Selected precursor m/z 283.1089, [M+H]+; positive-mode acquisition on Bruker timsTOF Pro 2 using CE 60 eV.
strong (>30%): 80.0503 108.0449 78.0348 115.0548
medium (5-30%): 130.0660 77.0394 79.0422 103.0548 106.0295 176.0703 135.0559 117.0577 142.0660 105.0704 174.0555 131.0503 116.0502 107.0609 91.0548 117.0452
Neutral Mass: 282.1004
Precursor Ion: C16H15N2O3+
Fragments: 130.0660 C9H8N+, 115.0548 C9H7+, 108.0449 C6H6NO+, 80.0503 C5H6N+, 78.0348 C5H4N+
Formula: C16H14N2O3
Rdbe: 11
Smiles: O=C(O)c1ccc2c(c1)CN(C(=O)c1cccnc1)CC2
